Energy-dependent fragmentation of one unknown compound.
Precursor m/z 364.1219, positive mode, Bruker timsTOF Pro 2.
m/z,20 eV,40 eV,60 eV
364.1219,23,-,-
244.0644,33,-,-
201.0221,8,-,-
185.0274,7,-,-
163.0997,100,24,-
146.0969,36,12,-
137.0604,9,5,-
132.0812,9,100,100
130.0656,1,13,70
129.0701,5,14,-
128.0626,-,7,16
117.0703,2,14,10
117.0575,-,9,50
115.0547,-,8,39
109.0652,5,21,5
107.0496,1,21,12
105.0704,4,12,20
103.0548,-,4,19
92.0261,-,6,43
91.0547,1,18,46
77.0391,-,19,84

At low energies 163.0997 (C10H13NO+) dominates the spectrum; 132.0812 (C9H10N+) does so at high energies.
Adduct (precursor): [M+H]+. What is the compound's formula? C18H21NO5S. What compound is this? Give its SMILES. COc1ccc(OC)c(S(=O)(=O)N2CCOC(c3ccccc3)C2)c1.
